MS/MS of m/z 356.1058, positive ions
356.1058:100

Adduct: [M+H]+
Candidate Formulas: C18H17N3O3S (-1.5 ppm), C11H22F4NO3PS (-2.5 ppm), C11H20ClFN5O3P (+2.5 ppm), C11H23ClN5O2PS (-3.8 ppm), C12H22ClN3O5S (+4.7 ppm); 49 CHNOPSFCl formulas within 5 ppm
Formula: C18H17N3O3S
Rdbe: 12
Instrument: Orbitrap ID-X
Collision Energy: NCE 20
